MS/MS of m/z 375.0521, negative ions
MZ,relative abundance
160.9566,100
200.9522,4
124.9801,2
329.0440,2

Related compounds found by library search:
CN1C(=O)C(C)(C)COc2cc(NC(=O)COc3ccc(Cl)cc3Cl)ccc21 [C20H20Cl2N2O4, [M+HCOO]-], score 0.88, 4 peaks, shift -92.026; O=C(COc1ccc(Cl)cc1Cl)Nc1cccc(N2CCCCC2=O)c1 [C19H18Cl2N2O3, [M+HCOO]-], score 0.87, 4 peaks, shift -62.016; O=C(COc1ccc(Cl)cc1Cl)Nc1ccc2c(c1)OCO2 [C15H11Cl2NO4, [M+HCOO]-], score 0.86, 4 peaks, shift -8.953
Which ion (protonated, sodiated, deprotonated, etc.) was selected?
[M+HCOO]-
Composition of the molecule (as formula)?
C14H16Cl2N2O3
For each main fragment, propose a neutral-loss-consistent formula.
200.9522 C8H3Cl2O2-; 160.9566 C6H3Cl2O-
Suggested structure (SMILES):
NC(=O)C1CCCN(C(=O)COc2ccc(Cl)cc2Cl)C1
Instrument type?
Bruker timsTOF Pro 2
Collision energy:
20/40/60 eV combined
CCS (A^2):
183.6
